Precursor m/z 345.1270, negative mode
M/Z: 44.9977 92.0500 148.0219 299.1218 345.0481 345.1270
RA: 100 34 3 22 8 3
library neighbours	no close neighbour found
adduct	[M+HCOO]-
candidate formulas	C19H21ClO (+2.3 ppm), C10H17FN8S (+2.4 ppm), C17H20N2OS (-2.8 ppm), C8H19F2N6O2P (+4.3 ppm); 19 CHNOPSFCl formulas within 5 ppm
formula	C17H20N2OS
smiles	O=C(NCC1(c2cccs2)CCCC1)Nc1ccccc1
instrument	Orbitrap ID-X
collision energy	stepped or merged NCE 15/20/60
